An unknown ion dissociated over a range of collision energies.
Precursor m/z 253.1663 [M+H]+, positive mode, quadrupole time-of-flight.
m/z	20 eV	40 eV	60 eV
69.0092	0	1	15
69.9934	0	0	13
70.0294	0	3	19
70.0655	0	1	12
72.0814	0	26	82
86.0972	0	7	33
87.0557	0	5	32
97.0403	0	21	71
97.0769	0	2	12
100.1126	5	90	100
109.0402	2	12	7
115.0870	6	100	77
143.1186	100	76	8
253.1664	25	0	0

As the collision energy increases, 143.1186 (C7H15N2O+) gives way to 100.1126 (C6H14N+) as the dominant ion.
fragments	143.1186 C7H15N2O+; 115.0870 C5H11N2O+; 109.0402 C5H5N2O+; 100.1126 C6H14N+; 97.0769 C5H9N2+; 97.0403 C4H5N2O+; 86.0972 C5H12N+; 72.0814 C4H10N+
formula	C12H20N4O2
name	3-cyclopropyl-N-[2-(diethylamino)ethyl]-1,2,4-oxadiazole-5-carboxamide
smiles	CCN(CC)CCNC(=O)c1nc(C2CC2)no1
